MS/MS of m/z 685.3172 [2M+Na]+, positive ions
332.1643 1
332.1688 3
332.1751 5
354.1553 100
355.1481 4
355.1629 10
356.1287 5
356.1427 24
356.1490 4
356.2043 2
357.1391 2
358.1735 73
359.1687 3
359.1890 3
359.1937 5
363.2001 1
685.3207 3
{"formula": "C16H21N5O3", "precursor_ion": "C32H42N10NaO6+", "instrument": "Bruker timsTOF Pro 2", "collision_energy": "20 eV", "ccs": "262.4"}
